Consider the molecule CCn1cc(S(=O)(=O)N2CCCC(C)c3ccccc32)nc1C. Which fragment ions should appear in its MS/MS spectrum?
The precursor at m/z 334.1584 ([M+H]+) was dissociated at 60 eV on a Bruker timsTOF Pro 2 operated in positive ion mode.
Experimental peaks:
Peak m/z: 91.0544,106.0659,117.0577,118.0655,129.0703,130.0658,131.0734,132.0811,144.0810,146.0968,160.1124,161.1189
RelativeIntensity: 4,2,12,41,4,11,20,38,3,100,5,3
label: C7H7+,C7H8N+,C8H7N+,C8H8N+,C10H9+,C9H8N+,C9H9N+,C9H10N+,C10H10N+,C10H12N+,C11H14N+,C11H15N+
